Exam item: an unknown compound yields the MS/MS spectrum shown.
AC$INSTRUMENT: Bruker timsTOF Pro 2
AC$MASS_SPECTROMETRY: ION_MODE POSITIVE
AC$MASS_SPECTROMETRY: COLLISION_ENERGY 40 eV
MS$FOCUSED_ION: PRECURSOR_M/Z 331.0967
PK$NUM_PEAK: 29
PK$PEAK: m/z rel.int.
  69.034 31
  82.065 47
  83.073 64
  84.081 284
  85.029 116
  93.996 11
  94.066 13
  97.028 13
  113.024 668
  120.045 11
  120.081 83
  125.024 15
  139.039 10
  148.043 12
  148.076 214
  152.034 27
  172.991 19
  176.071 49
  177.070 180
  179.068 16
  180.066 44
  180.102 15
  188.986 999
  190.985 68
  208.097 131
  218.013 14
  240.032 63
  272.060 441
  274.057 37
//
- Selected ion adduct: [M+H]+
- exact_mass_neutral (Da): 330.0886
- Ion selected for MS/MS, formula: C13H19N2O6S+
- Key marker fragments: 84.081 = tetrahydropyridinium (piperidine type)
- Which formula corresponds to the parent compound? C13H18N2O6S
- In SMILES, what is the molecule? CNC(=O)C1CCCCN1S(=O)(=O)c1ccc(C(=O)OC)o1
